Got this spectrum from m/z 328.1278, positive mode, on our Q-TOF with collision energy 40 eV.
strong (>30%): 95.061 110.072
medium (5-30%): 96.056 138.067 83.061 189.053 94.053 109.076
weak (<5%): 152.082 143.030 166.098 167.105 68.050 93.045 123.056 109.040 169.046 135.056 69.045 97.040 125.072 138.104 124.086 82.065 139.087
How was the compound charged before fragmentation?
[M+H]+
Key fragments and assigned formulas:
110.072 C5H8N3+, 96.056 C4H6N3+, 95.061 C5H7N2+
Which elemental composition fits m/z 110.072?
C5H8N3+
Molecular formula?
C15H16F3N3O2
Rings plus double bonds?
8
In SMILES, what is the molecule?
n1(C)cc(CNC(=O)C(C)Oc2ccccc2C(F)(F)F)cn1
